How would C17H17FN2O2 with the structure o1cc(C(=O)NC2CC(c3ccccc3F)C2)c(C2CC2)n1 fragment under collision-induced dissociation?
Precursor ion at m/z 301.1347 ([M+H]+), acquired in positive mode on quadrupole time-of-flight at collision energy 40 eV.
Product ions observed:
dominant, above 30% of base peak: 149.0770 [C10H10F+], 109.0455 [C7H6F+]
intermediate, 5-30%: 147.0611 [C10H8F+], 134.0535 [C9H7F+], 129.0705, 128.0624 [C10H8+], 108.0451, 68.0142
minor, below 5%: 136.0400 [C7H6NO2+], 133.0455 [C9H6F+], 127.0552, 121.0455 [C8H6F+], 83.0301
